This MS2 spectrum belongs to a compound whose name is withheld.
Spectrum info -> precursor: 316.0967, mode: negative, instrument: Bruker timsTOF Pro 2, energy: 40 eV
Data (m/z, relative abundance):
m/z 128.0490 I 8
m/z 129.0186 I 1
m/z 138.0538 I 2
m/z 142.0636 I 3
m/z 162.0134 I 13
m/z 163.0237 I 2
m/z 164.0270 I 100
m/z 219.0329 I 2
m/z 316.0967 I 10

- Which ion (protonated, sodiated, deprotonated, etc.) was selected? [M-H]-
- Fragment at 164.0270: C9H7ClN-
- Elemental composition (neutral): C15H16ClN5O
- Sum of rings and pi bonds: 10
- Record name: 2-(6-chloro-1H-indol-3-yl)-N-[(4,5-dimethyl-4H-1,2,4-triazol-3-yl)methyl]acetamide
- Which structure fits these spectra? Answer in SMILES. Cc1nnc(CNC(=O)Cc2c[nH]c3cc(Cl)ccc23)n1C
